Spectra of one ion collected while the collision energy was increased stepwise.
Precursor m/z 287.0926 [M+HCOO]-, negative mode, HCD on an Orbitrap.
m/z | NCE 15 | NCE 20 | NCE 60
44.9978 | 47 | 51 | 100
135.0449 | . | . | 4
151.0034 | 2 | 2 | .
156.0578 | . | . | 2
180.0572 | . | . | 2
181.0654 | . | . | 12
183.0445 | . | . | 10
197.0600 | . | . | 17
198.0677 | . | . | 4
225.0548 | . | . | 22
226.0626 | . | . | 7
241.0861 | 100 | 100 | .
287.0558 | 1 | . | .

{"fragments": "241.0861 C15H13O3-; 225.0548 C14H9O3-; 197.0600 C13H9O2-; 181.0654 C13H9O-", "formula": "C15H14O3", "class": "Phenylpropanoids and polyketides > Stilbenes", "np_class": "Shikimates and Phenylpropanoids > Stilbenoids > Monomeric stilbenes", "smiles": "COc1cc(O)cc(C=Cc2cccc(O)c2)c1", "name": "Thunalbene"}
